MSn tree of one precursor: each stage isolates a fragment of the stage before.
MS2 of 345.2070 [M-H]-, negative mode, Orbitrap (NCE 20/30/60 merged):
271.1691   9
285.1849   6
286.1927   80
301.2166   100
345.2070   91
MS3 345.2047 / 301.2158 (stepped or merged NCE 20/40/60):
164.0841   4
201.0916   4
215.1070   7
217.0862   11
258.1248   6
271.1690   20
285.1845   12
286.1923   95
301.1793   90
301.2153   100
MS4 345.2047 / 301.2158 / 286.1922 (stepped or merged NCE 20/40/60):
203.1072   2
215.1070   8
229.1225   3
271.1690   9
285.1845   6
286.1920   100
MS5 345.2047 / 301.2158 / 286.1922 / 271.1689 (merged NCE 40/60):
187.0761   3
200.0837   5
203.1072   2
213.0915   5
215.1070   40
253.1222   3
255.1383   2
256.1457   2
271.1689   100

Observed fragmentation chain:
C21H29O4-, minus CO2 gives C20H29O2-, minus CH3 gives C19H26O2-, minus CH3 gives C18H23O2-
formula: C21H30O4
np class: Terpenoids; Diterpenoids; Abietane diterpenoids
name: 12-O-Methylcarnosic acid
smiles: COc1c(C(C)C)cc2c(c1O)C1(C(=O)O)CCCC(C)(C)C1CC2
main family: Lamiaceae
